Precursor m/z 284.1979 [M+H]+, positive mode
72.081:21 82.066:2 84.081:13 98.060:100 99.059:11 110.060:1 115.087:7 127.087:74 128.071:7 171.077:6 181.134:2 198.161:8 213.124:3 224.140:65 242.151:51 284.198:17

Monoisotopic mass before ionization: 283.1896. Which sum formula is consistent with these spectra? C14H25N3O3. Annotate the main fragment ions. 242.151 C11H20N3O3+, 224.140 C11H18N3O2+, 127.087 C6H11N2O+, 98.060 C5H8NO+, 72.081 C4H10N+. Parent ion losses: C3H6 (propene) to 242.151. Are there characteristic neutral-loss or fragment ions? 84.081 = tetrahydropyridinium (piperidine type). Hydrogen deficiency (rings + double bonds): 4. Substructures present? urea; carbamate; piperidine; pyrrolidine. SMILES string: CC(C)OC(=O)N1CCC(NC(=O)N2CCCC2)CC1. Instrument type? Bruker timsTOF Pro 2. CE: 20/40/60 eV combined. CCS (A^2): 168.7.
